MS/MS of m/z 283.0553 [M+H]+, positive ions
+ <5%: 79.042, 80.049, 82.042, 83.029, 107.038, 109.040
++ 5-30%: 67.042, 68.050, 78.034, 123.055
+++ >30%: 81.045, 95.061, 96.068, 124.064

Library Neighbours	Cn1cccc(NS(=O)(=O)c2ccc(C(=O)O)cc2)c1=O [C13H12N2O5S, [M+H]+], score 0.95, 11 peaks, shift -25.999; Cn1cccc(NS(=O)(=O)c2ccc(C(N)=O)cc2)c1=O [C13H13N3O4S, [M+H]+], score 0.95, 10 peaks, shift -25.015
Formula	C12H11FN2O3S
Precursor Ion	C12H12FN2O3S+
Fragments	96.068 C5H8N2+, 95.061 C5H7N2+, 81.045 C4H5N2+
Smiles	Cn1cccc(NS(=O)(=O)c2ccc(F)cc2)c1=O
Name	4-fluoro-N-(1-methyl-2-oxo-1,2-dihydropyridin-3-yl)benzene-1-sulfonamide
Instrument	Bruker timsTOF Pro 2
Collision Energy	60 eV
Ccs	155.2
